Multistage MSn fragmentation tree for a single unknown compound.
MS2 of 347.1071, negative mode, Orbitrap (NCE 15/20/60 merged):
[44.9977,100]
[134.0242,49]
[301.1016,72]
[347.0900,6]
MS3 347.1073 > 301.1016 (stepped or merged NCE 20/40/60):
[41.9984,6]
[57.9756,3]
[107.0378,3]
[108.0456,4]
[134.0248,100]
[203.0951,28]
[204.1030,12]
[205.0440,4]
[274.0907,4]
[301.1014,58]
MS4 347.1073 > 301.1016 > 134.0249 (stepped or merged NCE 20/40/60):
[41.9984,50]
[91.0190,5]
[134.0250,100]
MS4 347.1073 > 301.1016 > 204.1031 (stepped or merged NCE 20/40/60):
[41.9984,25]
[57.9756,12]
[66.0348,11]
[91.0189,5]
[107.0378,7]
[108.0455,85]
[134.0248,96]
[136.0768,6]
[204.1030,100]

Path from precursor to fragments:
C17H19N2O4S- -(CH2O2)-> C16H17N2O2S- -(C9H13NS)-> C7H4NO2-
C17H19N2O4S- -(CH2O2)-> C16H17N2O2S- -(C4H3NS)-> C12H14NO2-
{"adduct": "[M+HCOO]-", "formula": "C16H18N2O2S", "smiles": "O=C(Nc1cccc(OCc2cscn2)c1)C1CCCC1"}
